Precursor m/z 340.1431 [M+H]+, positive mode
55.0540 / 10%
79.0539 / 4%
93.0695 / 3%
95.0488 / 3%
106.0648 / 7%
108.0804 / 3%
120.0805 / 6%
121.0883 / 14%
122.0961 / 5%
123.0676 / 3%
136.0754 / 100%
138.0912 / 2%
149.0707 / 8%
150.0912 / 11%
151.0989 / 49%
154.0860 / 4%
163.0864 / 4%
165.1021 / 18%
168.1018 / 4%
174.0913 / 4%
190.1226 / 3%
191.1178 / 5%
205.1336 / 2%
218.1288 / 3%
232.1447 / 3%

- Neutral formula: C14H21N5O3S
- Give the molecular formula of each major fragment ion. 150.0912 C9H12NO+, 136.0754 C8H10NO+, 121.0883 C8H11N+
- 2D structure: COc1c(C)cnc(Cn2nnc(C(C)(C)S(C)(=O)=O)n2)c1C
- Instrument: Orbitrap ID-X
- Which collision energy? NCE 60%
